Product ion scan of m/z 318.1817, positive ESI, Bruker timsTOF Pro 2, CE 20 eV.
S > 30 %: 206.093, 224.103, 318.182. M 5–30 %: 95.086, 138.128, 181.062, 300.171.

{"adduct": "[M+H]+", "formula": "C17H23N3O3", "smiles": "O=C(c1cc(=O)[nH]c(C2CC2)n1)N1CCOC2(CCCCC2)C1"}
